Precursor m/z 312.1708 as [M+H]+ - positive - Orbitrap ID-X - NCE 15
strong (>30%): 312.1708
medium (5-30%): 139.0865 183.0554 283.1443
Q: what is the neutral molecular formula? C18H21N3O2. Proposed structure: CCN(CC1CCCO1)C(=O)c1cnc(-c2ccccc2)nc1.
